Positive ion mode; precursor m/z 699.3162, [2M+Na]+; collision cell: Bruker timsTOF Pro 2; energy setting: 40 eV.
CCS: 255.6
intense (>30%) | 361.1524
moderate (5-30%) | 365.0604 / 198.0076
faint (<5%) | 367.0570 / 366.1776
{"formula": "C20H22N2O3", "fragments": "361.1524 C20H22N2NaO3+", "groups": "amide; imide; benzene ring", "smiles": "C(=O)(CCN1C(=O)CCC1=O)NC(C)Cc1ccc2ccccc2c1"}
